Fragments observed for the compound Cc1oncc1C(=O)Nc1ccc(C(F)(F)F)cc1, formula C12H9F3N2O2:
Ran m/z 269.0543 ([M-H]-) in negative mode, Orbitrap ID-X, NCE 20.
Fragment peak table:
82.0294   100; 269.0533   34; 160.0375   12; 65.9981   3
